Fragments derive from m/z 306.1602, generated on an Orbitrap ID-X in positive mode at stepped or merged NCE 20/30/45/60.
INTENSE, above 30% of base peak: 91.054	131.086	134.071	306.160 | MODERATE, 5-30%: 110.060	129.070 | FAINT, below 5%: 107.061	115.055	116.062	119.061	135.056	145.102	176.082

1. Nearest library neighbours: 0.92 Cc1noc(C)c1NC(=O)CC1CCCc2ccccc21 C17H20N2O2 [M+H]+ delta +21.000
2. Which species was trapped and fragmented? [M+H]+
3. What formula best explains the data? C19H19N3O
4. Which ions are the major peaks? 134.071 C7H8N3+, 131.086 C10H11+, 129.070 C10H9+, 116.062 C9H8+, 91.054 C7H7+
5. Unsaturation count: 12
6. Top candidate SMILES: Cc1cccnc1-c1noc(CC2CCCc3ccccc32)n1
